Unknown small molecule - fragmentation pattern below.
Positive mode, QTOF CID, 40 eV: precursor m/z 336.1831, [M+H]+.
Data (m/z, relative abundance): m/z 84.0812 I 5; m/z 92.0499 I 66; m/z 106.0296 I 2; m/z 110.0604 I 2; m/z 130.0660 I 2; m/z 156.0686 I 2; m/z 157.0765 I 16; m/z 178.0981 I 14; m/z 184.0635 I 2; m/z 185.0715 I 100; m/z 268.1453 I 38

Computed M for [M+H]+: 336.1831 - 1.0073 = 335.1758
Searched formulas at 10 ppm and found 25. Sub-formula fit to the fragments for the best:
C16H22FN5O2 +0.2 ppm, 83%
C17H26N3O2P -1.3 ppm, 85%
C11H23ClFN9 +2.8 ppm, 92%
C19H21N5O +3.6 ppm, 98%
Fragment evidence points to C19H21N5O; deviation +3.6 ppm, 12 rings plus double bonds.
Observed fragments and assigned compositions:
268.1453 C16H18N3O+, loss of C3H4N2
185.0715 C11H9N2O+, loss of C8H13N3
178.0981 C9H12N3O+, loss of C10H10N2
157.0765 C10H9N2+, loss of C9H13N3O
92.0499 C6H6N+, loss of C13H16N4O
84.0812 C5H10N+, loss of C14H12N4O
ID: c1cc(C(=O)N2CCCC2Cn2cccn2)n(Cc2cccnc2)c1  FORMULA: C19H21N5O
